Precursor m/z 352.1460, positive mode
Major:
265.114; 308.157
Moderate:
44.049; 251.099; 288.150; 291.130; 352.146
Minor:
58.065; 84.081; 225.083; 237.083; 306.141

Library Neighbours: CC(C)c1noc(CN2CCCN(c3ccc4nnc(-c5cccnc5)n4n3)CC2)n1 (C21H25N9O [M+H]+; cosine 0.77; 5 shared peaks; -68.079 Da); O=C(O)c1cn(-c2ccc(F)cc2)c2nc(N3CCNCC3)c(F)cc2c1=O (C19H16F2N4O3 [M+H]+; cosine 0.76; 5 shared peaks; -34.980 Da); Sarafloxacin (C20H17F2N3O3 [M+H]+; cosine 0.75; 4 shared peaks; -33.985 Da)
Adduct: [M+H]+
Formula: C17H19F2N3O3
Fragments: 308.157 C16H20F2N3O+; 288.150 C16H19FN3O+; 265.114 C14H15F2N2O+; 251.099 C13H13F2N2O+; 44.049 C2H6N+
Class: Organoheterocyclic compounds > Quinolines and derivatives > Quinoline carboxylic acids
Name: lomefloxacin
Smiles: CCn1cc(C(=O)O)c(=O)c2cc(F)c(N3CCNC(C)C3)c(F)c21
Instrument: Orbitrap ID-X
Collision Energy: NCE 30%
